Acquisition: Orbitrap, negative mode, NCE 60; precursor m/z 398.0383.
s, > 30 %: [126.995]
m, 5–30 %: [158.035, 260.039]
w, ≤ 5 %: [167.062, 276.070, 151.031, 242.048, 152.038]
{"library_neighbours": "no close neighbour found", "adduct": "[M-H]-", "neutral_mass": "399.0456", "formula": "C16H15ClFN3O4S", "precursor_ion": "C16H14ClFN3O4S-", "groups": "amide, aniline nitrogen, sulfonamide, benzene ring, aryl fluoride, aryl chloride", "smiles": "CN1c2cc(F)c(NC(=O)COc3ccc(Cl)cc3)cc2N(C)S1(=O)=O"}
